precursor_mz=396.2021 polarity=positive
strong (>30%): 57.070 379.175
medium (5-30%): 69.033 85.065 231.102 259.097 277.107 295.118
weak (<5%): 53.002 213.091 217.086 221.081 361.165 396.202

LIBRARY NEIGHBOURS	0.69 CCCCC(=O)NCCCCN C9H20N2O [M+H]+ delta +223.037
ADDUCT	[M+NH4]+
FORMULA	C20H26O7
FRAGMENTS	379.175 C20H27O7+; 277.107 C15H17O5+; 57.070 C4H9+
DIAGNOSTIC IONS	57.070 = butyl cation
CLASS	Lipids and lipid-like molecules > Prenol lipids > Terpene lactones
NP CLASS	Terpenoids > Sesquiterpenoids
SMILES	C=C1C(=O)OC2C1CC(=O)C(C)C(O)(C(=O)C=CC)C2OC(=O)C(C)CC
INSTRUMENT	Orbitrap ID-X
COLLISION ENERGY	stepped or merged NCE 15/20/60
